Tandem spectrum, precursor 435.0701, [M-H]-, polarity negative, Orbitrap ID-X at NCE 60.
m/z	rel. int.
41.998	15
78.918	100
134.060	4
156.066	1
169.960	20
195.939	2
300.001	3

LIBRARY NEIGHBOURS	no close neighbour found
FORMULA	C23H21BrN2O2
FRAGMENTS	300.001 C15H11BrNO-, 169.960 C6H5BrN-, 134.060 C8H8NO-, 78.918 Br-, 41.998 CNO-
DIAGNOSTIC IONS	78.918 = bromide; 41.998 = cyanate
SMILES	Cc1ccc(C(=O)NC(Cc2ccccc2)C(=O)Nc2ccc(Br)cc2)cc1
